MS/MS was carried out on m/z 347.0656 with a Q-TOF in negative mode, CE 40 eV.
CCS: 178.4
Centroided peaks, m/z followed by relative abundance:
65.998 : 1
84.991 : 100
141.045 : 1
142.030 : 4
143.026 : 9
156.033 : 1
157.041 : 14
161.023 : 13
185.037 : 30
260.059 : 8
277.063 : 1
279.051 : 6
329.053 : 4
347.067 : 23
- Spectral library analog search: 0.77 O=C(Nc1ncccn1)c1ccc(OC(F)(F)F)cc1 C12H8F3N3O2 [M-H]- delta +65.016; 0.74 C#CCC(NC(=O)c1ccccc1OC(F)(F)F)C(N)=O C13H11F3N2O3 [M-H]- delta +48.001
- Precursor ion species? [M-H]-
- State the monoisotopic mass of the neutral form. 348.0722
- Candidate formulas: C17H11F3N2O3 (+2.0 ppm), C10H22FN2O4PS2 (-4.0 ppm), C10H21ClN2O7S (-8.4 ppm); 117 CHNOPSFCl formulas within 10 ppm
- Formula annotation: C17H11F3N2O3
- Peak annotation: 329.053 C17H8F3N2O2-, 279.051 C14H8F3NO2-, 260.059 C16H8N2O2-, 161.023 C7H4F3O-, 157.041 C9H5N2O-, 142.030 C9H4NO-, 84.991 CF3O-
- Annotated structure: O=C(Nc1cccc(-c2cnco2)c1)c1ccc(OC(F)(F)F)cc1
- Identity: N-[3-(1,3-oxazol-5-yl)phenyl]-4-(trifluoromethoxy)benzamide
